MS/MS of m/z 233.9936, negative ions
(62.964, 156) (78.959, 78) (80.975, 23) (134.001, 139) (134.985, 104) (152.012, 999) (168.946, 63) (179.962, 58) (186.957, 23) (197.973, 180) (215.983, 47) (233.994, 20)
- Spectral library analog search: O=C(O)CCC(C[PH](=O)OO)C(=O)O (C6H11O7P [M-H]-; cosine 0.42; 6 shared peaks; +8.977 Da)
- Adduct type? [M-H]-
- Predicted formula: C3H11NO7P2
- Assigned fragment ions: 197.973 C3H6NO5P2-, 152.012 C3H7NO4P-, 134.985 C3H4O4P-, 134.001 C3H5NO3P-, 62.964 O2P-
- Top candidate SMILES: NCCC(O)(P(=O)(O)O)P(=O)(O)O
- What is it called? Pamidronic acid
- Instrument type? Orbitrap ID-X
- Collision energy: NCE 30%
